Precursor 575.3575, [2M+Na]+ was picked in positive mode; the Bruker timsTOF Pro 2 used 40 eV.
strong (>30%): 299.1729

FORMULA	C16H24N2O2
FRAGMENTS	299.1729 C16H24N2NaO2+
RDBE	6
